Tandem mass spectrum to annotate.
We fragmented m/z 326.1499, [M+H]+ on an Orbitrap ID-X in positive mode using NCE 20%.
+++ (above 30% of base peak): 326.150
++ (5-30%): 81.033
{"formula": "C18H19N3O3", "smiles": "O=C(Cn1c(C2CCCO2)nc2ccccc21)NCc1ccco1"}
